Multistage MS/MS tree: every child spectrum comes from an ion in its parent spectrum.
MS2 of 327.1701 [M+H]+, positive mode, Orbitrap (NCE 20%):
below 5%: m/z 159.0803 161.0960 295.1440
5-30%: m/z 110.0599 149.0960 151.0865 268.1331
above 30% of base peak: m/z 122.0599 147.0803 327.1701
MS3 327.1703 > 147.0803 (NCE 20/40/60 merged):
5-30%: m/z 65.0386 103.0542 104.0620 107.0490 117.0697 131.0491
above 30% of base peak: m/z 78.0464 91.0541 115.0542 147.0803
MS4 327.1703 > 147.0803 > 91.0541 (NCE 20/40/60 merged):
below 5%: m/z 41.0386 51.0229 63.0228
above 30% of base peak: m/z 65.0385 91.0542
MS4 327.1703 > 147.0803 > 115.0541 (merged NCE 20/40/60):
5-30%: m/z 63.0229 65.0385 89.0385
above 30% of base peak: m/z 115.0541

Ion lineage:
C19H23N2O3+ -(C9H12N2O2)-> C10H11O+ -(C3H4O)-> C7H7+
C19H23N2O3+ -(C9H12N2O2)-> C10H11O+ -(CH4O)-> C9H7+
Neutral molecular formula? C19H22N2O3. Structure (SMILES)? COc1ccc(C2(C(=O)N(C)Cc3cccnc3OC)CC2)cc1. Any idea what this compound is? 1-(4-METHOXYPHENYL)-N-[(2-METHOXYPYRIDIN-3-YL)METHYL]-N-METHYLCYCLOPROPANE-1-CARBOXAMIDE.
